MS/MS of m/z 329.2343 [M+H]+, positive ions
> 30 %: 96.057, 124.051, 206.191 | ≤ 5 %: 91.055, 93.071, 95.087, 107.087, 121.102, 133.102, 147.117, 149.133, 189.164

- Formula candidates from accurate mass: C19H28N4O (+2.2 ppm), C9H26F2N10O (+3.4 ppm), C14H28F4N4 (+6.1 ppm), C16H32N4OS (-8.1 ppm); 13 CHNOPSFCl formulas within 10 ppm
- Formula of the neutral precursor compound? C19H28N4O
- Fragment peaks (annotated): 206.191 C14H24N+, 149.133 C11H17+, 124.051 C5H6N3O+, 96.057 C4H6N3+
- Structural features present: amide; piperidine
- Translate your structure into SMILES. O=C(CCc1nnc[nH]1)N1CCC2(CC1)C1CC3CC(C1)CC2C3
- What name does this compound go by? 1-{spiro[adamantane-2,4'-piperidin]-1'-yl}-3-(4H-1,2,4-triazol-3-yl)propan-1-one
- MS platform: Bruker timsTOF Pro 2
- Energy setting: 60 eV
- Collision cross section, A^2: 186.1
